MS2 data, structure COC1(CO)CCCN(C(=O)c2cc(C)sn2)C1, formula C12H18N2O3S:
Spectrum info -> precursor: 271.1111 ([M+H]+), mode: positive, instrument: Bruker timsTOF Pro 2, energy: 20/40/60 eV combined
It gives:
239.0855 14
221.0747 59
209.0747 55
126.0011 100
110.0605 5
100.0222 3
98.0063 43
70.9956 8
CCS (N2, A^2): 156.7
